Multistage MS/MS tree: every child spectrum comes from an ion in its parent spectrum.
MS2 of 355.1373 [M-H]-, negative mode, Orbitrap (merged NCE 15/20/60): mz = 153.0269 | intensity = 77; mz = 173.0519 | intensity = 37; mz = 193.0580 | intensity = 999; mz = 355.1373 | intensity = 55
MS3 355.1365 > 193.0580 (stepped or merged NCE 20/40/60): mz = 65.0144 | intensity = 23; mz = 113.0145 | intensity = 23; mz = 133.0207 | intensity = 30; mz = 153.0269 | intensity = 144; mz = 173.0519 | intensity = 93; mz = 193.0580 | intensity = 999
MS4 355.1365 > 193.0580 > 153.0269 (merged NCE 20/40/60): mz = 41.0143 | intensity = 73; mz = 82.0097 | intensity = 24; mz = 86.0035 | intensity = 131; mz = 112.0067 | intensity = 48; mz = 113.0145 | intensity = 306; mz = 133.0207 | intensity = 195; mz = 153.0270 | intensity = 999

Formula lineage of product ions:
C19H17F2N4O- -(C9H10N2O)-> C10H7F2N2- -(C3H4)-> C7H3F2N2-
Molecular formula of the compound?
C19H18F2N4O
Connectivity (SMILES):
Cc1cc(NC(=O)Nc2ccc(N(C)C)cc2)c2cc(F)cc(F)c2n1
